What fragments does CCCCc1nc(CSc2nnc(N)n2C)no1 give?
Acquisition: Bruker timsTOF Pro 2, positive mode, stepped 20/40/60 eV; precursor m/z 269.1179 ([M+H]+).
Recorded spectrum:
97.052	63 "C3H5N4+"
130.032	366
131.039	460 "C3H7N4S+"
141.103	37 "C7H13N2O+"
143.039	35 "C4H7N4S+"
185.061	137 "C5H9N6S+"
269.119	1000 "C10H17N6OS+"
